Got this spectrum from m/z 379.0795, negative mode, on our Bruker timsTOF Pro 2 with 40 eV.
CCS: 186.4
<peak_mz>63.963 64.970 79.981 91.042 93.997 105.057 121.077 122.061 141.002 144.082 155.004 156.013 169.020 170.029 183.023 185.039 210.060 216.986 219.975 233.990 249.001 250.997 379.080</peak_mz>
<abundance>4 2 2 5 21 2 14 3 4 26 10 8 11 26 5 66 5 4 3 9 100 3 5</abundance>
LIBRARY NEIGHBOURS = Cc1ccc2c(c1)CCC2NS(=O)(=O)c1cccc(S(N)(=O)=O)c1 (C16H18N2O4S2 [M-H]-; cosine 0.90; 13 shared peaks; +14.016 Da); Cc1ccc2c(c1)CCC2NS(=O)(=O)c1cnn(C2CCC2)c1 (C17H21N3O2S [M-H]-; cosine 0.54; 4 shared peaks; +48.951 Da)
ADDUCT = [M-H]-
FORMULA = C17H20N2O4S2
FRAGMENTS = 170.029 C7H8NO2S-; 144.082 C10H10N-; 93.997 CH4NO2S-
SMILES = CNS(=O)(=O)c1cccc(S(=O)(=O)NC2CCc3cc(C)ccc32)c1
NAME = N1-methyl-N3-(5-methyl-2,3-dihydro-1H-inden-1-yl)benzene-1,3-disulfonamide
